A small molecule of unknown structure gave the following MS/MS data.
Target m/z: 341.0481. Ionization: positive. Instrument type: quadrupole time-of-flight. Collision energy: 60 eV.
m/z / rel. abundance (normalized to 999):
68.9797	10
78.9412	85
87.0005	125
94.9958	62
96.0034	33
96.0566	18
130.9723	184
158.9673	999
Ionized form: [M+H]+
Can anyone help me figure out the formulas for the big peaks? 158.9673 C6H4ClOS+; 130.9723 C5H4ClS+; 96.0034 C5H4S+; 94.9958 C5H3S+
Anyone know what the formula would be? C13H13ClN4O3S
Rings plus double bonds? 9
Annotated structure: OC(=O)C1Cn2c(C)nnc2CN1C(=O)c1scc(C)c1Cl
